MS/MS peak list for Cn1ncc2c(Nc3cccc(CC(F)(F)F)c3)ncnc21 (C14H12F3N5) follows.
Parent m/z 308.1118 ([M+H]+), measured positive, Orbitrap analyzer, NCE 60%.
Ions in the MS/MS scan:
**DOMINANT (over 30%)** 108.055	109.045	133.051	201.063
**INTERMEDIATE (5 to 30%)** 106.065	175.060	248.093	308.112
